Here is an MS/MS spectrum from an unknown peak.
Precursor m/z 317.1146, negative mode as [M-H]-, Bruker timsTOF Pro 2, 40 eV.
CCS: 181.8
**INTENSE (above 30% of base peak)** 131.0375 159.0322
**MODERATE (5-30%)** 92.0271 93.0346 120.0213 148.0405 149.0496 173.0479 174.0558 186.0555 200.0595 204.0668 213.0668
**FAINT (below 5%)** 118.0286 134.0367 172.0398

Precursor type [M-H]-; M(neutral) = 317.1146 + 1.0073 = 318.1219 Da.
57 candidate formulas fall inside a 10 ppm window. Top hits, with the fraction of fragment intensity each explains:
C16H18N2O5 +1.0 ppm, 100%
C9H18N8O3S -1.2 ppm, 96%
C10H19N6O4P +4.2 ppm, 99%
C9H15FN8O4 +5.8 ppm, 100%
C14H15FN6O2 -6.8 ppm, 100%
Equal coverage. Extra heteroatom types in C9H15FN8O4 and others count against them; C16H18N2O5 stands (+1.0 ppm, RDBE 9).
Fragments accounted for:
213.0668 C12H9N2O2-, loss of C4H8O3
186.0555 C11H8NO2-, loss of C5H9NO3
174.0558 C10H8NO2-, loss of C6H9NO3
159.0322 C9H5NO2-, loss of C7H12NO3
149.0496 C8H7NO2-, loss of C8H10NO3
148.0405 C8H6NO2-, loss of C8H11NO3
131.0375 C8H5NO-, loss of C8H12NO4
93.0346 C6H5O-, loss of C10H12N2O4
92.0271 C6H4O-, loss of C10H13N2O4
Putative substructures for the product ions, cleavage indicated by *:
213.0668 *CN(*)Cc1ncc(-c2ccc(OC)cc2)o1
186.0555 *Cc1ncc(-c2ccc(OC)cc2)o1
174.0558 *c1ncc(-c2ccc(OC)cc2)o1
159.0322 *Oc1ccc(-c2cnc(*)o2)cc1
The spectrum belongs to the C16H18N2O5 compound COc1ccc(-c2cnc(CN3CCOCC3C(=O)O)o2)cc1.
